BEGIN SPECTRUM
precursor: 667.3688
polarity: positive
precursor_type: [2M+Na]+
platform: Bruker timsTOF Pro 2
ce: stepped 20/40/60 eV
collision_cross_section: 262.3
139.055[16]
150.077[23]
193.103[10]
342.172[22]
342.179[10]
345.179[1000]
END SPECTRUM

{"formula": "C17H26N2O4", "smiles": "CCC(C)Oc1cc(C(=O)N2CCOCC2CCOC)ccn1"}
